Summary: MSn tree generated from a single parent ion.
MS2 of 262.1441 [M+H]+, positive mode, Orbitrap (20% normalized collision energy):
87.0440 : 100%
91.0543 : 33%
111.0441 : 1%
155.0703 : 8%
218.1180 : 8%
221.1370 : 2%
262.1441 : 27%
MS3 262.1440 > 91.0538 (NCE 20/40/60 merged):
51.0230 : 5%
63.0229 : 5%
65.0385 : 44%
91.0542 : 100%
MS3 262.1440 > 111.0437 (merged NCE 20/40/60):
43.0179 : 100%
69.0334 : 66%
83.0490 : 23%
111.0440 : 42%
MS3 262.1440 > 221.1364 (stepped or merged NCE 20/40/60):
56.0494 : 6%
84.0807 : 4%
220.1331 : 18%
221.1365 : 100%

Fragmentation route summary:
C15H20NO3+ -(C8H13NO3)-> C7H7+
C15H20NO3+ -(C9H13NO)-> C6H7O2+
State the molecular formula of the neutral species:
C15H19NO3
Predicted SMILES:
CC1(C2(C(=O)NCc3ccccc3)CC2)OCCO1
